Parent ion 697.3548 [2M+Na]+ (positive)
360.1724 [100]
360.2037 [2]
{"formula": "C17H27N3O2S", "instrument": "Bruker timsTOF Pro 2", "collision_energy": "60 eV", "ccs": "263.6"}
